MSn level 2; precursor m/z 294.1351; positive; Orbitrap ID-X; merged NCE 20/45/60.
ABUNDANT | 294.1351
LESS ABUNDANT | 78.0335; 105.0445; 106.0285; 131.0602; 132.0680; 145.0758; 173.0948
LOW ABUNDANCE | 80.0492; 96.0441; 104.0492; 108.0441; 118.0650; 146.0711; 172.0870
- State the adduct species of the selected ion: [M+H]+
- So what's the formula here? C16H15N5O
- SMILES: Cc1nccn1-c1ccc(CNC(=O)c2cccnc2)cn1
